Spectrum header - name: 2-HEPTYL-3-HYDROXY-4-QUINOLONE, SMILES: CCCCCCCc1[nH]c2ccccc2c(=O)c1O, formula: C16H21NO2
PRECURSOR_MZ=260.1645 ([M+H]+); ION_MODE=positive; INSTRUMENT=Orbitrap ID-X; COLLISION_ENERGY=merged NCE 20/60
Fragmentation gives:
strong (>30%): 260.1644 [C16H22NO2+] 175.0627 [C10H9NO2+]
medium (5-30%): 147.0677 [C9H9NO+] 188.0705 [C11H10NO2+] 146.0599 [C9H8NO+]
